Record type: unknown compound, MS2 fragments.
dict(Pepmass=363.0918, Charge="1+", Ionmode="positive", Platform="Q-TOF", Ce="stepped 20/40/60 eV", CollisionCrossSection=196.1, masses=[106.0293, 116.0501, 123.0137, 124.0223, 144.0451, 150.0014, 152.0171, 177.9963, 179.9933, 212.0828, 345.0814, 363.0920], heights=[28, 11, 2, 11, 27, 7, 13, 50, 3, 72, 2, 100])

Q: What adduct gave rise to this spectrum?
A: [M+H]+
Q: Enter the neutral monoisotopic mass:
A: 362.0837
Q: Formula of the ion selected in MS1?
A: C19H15N4O2S+
Q: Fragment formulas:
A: 212.0828 C12H10N3O+, 177.9963 C8H4NO2S+, 152.0171 C7H6NOS+, 150.0014 C7H4NOS+, 124.0223 C6H6NS+
Q: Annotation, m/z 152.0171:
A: C7H6NOS+
Q: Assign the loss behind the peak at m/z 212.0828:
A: C7H5NOS
Q: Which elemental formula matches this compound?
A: C19H14N4O2S
Q: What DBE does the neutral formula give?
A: 15
Q: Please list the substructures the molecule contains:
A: amide, benzene ring, furan, thiazole, pyrimidine
Q: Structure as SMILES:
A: Cc1nccc(-c2cccc(NC(=O)c3csc(-c4ccco4)n3)c2)n1
